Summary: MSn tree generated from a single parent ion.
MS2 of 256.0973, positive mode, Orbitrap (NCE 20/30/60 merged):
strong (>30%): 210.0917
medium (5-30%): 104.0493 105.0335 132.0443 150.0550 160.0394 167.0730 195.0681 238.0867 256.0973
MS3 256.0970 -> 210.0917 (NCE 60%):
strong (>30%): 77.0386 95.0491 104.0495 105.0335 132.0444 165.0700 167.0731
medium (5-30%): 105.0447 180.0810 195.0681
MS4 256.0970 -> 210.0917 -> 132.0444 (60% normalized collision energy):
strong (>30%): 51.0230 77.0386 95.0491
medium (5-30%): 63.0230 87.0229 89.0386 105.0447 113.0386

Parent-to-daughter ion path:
C15H14NO3+ -(CH2O2)-> C14H12NO+ -(C6H6)-> C8H6NO+
{"adduct": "[M+H]+", "formula": "C15H13NO3", "smiles": "Nc1c(CC(=O)O)cccc1C(=O)c1ccccc1", "name": "Amfenac"}
